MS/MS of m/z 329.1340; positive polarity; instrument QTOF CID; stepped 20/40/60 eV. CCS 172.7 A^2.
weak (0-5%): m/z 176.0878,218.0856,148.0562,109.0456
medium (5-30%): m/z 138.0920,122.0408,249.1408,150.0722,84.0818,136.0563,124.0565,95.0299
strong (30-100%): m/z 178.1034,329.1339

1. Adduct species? [M+H]+
2. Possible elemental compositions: C15H21FN2O3S (+3.1 ppm), C7H17F5N6O3 (-4.6 ppm), C15H21F5S (-5.1 ppm), C10H19F3N6OS (-7.9 ppm); 60 CHNOPSFCl formulas within 10 ppm
3. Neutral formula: C15H21FN2O3S
4. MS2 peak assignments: 249.1408 C14H18FN2O+, 178.1034 C11H13FN+, 122.0408 C7H5FN+
5. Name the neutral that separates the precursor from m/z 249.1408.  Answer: CH4O2S
6. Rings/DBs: 6
7. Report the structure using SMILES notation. CS(=O)(=O)CCC(=O)NC1CCCN(c2ccccc2F)C1
